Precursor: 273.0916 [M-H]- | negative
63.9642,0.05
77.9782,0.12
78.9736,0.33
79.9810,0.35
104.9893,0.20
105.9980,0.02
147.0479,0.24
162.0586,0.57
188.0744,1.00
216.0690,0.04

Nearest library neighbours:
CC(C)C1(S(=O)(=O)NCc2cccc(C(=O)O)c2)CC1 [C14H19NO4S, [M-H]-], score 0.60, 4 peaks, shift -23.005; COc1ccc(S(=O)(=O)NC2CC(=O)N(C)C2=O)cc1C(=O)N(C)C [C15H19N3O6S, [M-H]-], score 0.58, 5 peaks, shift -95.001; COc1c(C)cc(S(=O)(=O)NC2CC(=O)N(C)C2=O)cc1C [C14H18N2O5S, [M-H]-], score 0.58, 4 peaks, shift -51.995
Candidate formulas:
C11H18N2O4S (+0.5 ppm), C12H11FN6O (+3.8 ppm), C6H13F3N6O3 (-4.5 ppm), C13H20Cl2N2 (-5.4 ppm), C12H19FN2S2 (+5.5 ppm); 38 CHNOPSFCl formulas within 10 ppm
Formula:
C11H18N2O4S
Anyone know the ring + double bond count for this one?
4
Can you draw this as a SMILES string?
CN1C(=O)CC(NS(=O)(=O)CC2CCCC2)C1=O
MS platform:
Bruker timsTOF Pro 2
Energy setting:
40 eV
Collision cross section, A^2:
162.9
